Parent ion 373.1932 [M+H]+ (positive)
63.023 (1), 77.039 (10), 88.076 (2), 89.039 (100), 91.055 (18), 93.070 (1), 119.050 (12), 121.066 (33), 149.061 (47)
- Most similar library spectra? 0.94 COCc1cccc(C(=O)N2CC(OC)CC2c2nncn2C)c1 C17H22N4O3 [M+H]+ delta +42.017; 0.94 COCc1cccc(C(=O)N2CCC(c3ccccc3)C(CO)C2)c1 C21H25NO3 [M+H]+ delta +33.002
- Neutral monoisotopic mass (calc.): 372.1849
- Identify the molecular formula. C21H25FN2O3
- Which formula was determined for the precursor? C21H26FN2O3+
- Which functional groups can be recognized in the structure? amide, methoxy, tertiary amine, benzene ring, morpholine, aryl fluoride
- What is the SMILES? c1ccc(C(CNC(=O)c2cccc(COC)c2)N2CCOCC2)cc1F
- MS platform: Bruker timsTOF Pro 2
- Energy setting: 60 eV
- CCS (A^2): 194.2
